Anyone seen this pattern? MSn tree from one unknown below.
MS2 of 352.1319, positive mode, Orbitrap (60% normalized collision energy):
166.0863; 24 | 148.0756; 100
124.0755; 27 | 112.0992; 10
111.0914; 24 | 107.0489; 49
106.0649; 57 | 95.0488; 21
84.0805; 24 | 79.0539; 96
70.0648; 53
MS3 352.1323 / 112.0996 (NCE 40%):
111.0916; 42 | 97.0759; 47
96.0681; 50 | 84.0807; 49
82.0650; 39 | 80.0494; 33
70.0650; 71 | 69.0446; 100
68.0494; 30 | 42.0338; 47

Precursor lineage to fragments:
C16H22N3O4S+, minus C10H10NO4S gives C6H12N2+
{"adduct": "[M+H]+", "formula": "C16H21N3O4S", "smiles": "CC(=O)Nc1cc(S(=O)(=O)N2CCN(C3CC3)C(=O)C2)ccc1C"}
